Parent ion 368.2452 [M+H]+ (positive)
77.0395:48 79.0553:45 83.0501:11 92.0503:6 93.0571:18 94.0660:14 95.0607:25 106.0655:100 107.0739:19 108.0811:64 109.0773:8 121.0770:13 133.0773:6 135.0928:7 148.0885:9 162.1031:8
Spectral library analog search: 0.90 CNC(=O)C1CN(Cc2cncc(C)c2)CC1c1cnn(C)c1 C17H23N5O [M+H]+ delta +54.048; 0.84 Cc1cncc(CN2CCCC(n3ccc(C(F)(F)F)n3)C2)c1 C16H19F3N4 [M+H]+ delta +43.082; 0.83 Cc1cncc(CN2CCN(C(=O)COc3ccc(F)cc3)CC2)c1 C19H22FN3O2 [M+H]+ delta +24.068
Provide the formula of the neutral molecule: C21H29N5O
Structure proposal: Cc1cncc(CN2CC(CNC(=O)C3(C)CC3)C(c3cncn3C)C2)c1
Instrument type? Bruker timsTOF Pro 2
CE: 60 eV
Collision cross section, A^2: 198.6
